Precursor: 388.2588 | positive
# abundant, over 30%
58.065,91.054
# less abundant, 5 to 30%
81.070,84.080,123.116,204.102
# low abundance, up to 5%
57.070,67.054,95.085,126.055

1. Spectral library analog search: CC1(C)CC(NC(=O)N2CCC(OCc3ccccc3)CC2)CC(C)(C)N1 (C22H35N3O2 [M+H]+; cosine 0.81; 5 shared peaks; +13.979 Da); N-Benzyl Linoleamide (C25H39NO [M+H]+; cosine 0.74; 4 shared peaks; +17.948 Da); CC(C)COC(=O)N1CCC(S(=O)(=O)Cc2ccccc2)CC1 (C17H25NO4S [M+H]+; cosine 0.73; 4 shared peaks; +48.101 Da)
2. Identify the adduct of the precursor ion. [M+H]+
3. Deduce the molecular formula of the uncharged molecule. C22H33N3O3
4. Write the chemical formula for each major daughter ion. 123.116 C9H15+; 91.054 C7H7+; 84.080 C5H10N+; 81.070 C6H9+; 58.065 C3H8N+
5. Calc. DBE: 8
6. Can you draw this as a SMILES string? CC1OCC(=O)N(Cc2ccccc2)C1C(=O)NC1CC(C)(C)NC(C)(C)C1
7. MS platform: Orbitrap ID-X
8. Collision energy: 60% (normalized)
